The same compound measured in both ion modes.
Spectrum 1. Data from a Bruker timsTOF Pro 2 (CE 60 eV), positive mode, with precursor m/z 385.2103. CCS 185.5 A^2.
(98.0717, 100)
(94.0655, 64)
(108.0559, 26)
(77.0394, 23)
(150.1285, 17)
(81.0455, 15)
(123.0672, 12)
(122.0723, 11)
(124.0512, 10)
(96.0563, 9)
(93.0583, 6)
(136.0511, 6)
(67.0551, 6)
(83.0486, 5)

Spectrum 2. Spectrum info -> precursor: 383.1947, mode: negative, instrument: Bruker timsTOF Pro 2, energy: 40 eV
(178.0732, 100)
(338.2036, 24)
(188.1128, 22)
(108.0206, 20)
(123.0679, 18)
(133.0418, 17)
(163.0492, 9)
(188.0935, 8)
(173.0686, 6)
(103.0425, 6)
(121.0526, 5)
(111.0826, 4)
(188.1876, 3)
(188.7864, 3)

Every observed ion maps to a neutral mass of 384.2030 from 385.2103 as [M+H]+; 384.2020 from 383.1947 as [M-H]-.
1. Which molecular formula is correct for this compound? C18H24N8O2
2. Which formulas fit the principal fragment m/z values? from the [M+H]+ precursor, 124.0512 C5H6N3O+; 122.0723 C6H8N3+; 108.0559 C5H6N3+; 98.0717 C4H8N3+; 81.0455 C4H5N2+
3. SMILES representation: CC(C)Cn1nnc2c1CC(c1nc(CC(=O)Nc3ccn(C)n3)no1)CC2
